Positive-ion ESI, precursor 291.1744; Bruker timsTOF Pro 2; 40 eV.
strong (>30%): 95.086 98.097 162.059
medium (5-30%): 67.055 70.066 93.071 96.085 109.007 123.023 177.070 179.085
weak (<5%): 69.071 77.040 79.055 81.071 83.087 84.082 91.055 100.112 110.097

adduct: [M+H]+
formula: C13H26N2O3S
smiles: CC1(CO)CCCC1NS(=O)(=O)N1CCCCCC1
